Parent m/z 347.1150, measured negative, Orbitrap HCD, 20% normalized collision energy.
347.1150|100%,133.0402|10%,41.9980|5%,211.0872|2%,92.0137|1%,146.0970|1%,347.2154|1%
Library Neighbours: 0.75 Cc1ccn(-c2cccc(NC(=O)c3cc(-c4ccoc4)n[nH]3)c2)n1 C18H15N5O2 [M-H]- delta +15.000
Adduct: [M-H]-
Formula: C19H16N4O3
Precursor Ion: C19H15N4O3-
Diagnostic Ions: 41.9980 = cyanate
Smiles: Cc1nc(-c2cccc(NC(=O)c3cc(-c4ccco4)[nH]n3)c2)oc1C
